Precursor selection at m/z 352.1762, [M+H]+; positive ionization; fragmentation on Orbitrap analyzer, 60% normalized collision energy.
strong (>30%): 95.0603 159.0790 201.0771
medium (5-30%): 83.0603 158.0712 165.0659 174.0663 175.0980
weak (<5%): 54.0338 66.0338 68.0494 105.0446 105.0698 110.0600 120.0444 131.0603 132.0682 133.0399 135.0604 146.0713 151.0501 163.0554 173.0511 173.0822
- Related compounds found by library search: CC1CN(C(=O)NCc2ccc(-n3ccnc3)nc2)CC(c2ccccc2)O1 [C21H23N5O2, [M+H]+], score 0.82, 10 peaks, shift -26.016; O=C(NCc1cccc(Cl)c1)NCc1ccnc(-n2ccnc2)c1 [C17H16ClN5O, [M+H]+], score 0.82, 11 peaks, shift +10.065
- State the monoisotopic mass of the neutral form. 351.1695
- Formula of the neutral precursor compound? C19H21N5O2
- Functional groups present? methoxy, urea, benzene ring, pyridine, imidazole
- Structure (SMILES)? N(CCc1cccc(OC)c1)C(=O)NCc1ccc(-n2ccnc2)nc1
